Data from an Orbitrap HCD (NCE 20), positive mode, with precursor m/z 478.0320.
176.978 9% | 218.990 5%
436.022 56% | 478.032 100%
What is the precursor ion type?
[M+H]+
Formula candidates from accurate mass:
C15H13F6N3O4S2 (-0.9 ppm), C21H6F3N7O2S (-1.8 ppm), C19H21Cl2NO5S2 (+1.9 ppm), C24H8FN7S2 (-4.1 ppm), C25H14Cl2FN3S (-4.7 ppm); 215 CHNOPSFCl formulas within 5 ppm
MolecularFormula:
C15H13F6N3O4S2
Note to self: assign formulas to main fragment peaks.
436.022 C13H12F6N3O3S2+; 176.978 C4H5N2O2S2+
What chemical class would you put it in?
Benzene and substituted derivatives / Sulfanilides
Molecular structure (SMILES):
CC(=O)Nc1nc(C)c(S(=O)(=O)Nc2ccc(C(O)(C(F)(F)F)C(F)(F)F)cc2)s1
